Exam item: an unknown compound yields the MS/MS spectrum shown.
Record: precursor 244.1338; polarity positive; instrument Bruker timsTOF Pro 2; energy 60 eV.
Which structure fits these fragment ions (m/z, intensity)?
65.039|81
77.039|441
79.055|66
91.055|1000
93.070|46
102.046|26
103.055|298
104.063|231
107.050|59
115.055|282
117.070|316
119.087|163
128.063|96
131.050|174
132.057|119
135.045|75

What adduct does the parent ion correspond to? [M+H-NH3]+
Chemical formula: C15H20N2O2
Give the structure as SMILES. Cc1cccc2c1CC(NC(=O)C1CC(N)C1)CO2
Identify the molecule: (1r,3r)-3-amino-N-(5-methyl-3,4-dihydro-2H-1-benzopyran-3-yl)cyclobutane-1-carboxamide
